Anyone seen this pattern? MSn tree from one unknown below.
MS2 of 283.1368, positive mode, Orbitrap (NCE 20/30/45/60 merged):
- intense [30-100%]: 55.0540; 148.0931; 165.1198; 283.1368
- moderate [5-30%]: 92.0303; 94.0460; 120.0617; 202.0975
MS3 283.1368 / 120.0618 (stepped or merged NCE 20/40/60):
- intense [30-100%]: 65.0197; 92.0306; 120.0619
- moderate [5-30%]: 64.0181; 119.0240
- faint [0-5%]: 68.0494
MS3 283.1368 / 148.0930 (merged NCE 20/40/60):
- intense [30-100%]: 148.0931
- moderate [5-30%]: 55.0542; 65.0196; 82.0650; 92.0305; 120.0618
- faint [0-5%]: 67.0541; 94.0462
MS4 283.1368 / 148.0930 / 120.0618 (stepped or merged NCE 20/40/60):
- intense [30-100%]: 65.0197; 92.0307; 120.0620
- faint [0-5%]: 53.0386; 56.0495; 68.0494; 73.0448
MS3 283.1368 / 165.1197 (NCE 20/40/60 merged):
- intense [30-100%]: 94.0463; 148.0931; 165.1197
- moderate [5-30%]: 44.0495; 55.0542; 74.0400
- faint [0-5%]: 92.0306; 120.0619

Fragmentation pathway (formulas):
C13H17F2N4O+, minus C8H9N3O gives C5H8F2N+
C13H17F2N4O+, minus C6H5N3O gives C7H12F2N+, minus C2H4 gives C5H8F2N+
C13H17F2N4O+, minus C6H2N2O gives C7H15F2N2+
{"adduct": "[M+H]+", "formula": "C13H16F2N4O", "smiles": "N#Cc1ccc(C(=O)NC2CCN(CC(F)F)CC2)[nH]1"}
